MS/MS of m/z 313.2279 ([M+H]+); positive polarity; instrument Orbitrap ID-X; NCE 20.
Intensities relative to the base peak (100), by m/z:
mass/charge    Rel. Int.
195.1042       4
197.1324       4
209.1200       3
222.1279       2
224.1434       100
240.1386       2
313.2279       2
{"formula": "C20H28N2O", "smiles": "CCc1cccc(CC)c1C(OCCN(C)C)c1ccncc1"}
